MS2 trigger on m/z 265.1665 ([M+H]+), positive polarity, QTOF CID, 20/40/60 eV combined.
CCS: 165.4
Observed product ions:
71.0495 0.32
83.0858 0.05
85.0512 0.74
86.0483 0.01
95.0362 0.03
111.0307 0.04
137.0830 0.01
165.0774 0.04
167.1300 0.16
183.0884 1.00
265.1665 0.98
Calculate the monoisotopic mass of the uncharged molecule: 264.1586
Proposed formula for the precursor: C13H21N4O2+
Annotate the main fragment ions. 183.0884 C7H11N4O2+; 85.0512 C2H5N4+; 71.0495 C4H7O+
Propose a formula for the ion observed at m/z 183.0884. C7H11N4O2+
Lost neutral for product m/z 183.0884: C6H10
Suggest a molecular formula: C13H20N4O2
RDBE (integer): 6
Identify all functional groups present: amide
Canonical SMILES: O=C(Nc1ncn(C2CCCCC2)n1)C1CCCO1
